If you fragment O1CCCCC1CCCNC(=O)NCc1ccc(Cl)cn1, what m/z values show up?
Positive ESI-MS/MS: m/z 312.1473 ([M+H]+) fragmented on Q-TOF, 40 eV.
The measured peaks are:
90.0343 0.03 = C6H4N+ / 99.0000 0.02 / 109.1018 0.02 = C8H13+ / 126.0109 1.00 = C6H5ClN+ / 127.1122 0.05 = C8H15O+ / 143.0376 0.22 = C6H8ClN2+ / 152.1073 0.03 = C9H14NO+ / 169.0169 0.10 = C7H6ClN2O+
